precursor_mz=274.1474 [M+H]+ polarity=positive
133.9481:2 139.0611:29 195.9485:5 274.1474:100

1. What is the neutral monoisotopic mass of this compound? 273.1401
2. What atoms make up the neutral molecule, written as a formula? C11H17F2N5O
3. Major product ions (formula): 139.0611 C5H7N4O+
4. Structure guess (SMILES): Cn1nncc1CNC(=O)NC1CCC(F)(F)CC1
5. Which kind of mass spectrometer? Orbitrap ID-X
6. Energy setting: NCE 20
